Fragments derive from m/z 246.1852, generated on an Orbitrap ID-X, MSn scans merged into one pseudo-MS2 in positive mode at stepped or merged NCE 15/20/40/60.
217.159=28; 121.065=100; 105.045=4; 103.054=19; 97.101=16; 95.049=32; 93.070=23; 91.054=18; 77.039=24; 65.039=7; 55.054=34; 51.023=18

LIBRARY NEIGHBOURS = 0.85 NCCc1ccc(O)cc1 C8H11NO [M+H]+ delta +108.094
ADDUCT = [M+H-H2O]+
NEUTRAL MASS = 263.1885
CANDIDATE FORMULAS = C16H25NO2 (-0.2 ppm), C9H25N7S (-2.8 ppm), C11H26ClN5 (+3.1 ppm), C13H26FNO3 (-4.5 ppm)
FORMULA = C16H25NO2
PRECURSOR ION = C16H24NO+
SMILES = NCCC(O)c1cccc(OCC2CCCCC2)c1
NAME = Emixustat
